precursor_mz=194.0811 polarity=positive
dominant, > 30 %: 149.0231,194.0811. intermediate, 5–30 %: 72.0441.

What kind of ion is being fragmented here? [M+H]+
Candidate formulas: C10H11NO3 (-0.4 ppm), C8H13F2NS (+0.8 ppm), C5H12ClN5O (+4.1 ppm)
Proposed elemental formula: C10H11NO3
Assign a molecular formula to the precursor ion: C10H12NO3+
Tentative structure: CN(C)C(=O)c1ccc(C(=O)O)cc1
MS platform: Orbitrap ID-X
CE: NCE 20
